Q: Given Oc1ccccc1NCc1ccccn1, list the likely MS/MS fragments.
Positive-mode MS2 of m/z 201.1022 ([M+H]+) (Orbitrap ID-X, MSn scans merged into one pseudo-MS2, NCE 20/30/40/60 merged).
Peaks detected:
pic 201.1023 intensité 100 = C12H13N2O+
pic 184.0758 intensité 6 = C12H10NO+
pic 110.0598 intensité 17 = C6H8NO+
pic 109.0519 intensité 94 = C6H7NO+
pic 108.0441 intensité 6 = C6H6NO+
pic 96.0441 intensité 5
pic 94.0648 intensité 11 = C6H8N+
pic 93.0569 intensité 83 = C6H7N+
pic 92.0492 intensité 8 = C6H6N+
pic 80.0491 intensité 43 = C5H6N+
pic 78.0335 intensité 5 = C5H4N+
pic 66.0461 intensité 16 = C5H6+
pic 65.0383 intensité 11 = C5H5+
pic 63.0227 intensité 7 = C5H3+
pic 53.0384 intensité 7
pic 51.0228 intensité 6
